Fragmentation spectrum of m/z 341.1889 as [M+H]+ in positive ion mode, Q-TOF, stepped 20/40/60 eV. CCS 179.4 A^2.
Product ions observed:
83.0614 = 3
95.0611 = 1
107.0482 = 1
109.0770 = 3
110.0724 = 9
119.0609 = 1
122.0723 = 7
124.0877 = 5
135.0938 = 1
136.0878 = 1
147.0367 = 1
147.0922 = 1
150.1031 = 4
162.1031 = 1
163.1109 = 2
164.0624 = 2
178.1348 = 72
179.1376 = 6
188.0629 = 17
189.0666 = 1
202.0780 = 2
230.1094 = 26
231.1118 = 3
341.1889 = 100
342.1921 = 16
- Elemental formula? C18H21FN6
- Assigned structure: Cc1cc(N2CCCC(Nc3ncnc4cccc(F)c34)C2)n(C)n1
- Structure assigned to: N-[1-(1,3-dimethyl-1H-pyrazol-5-yl)piperidin-3-yl]-5-fluoroquinazolin-4-amine
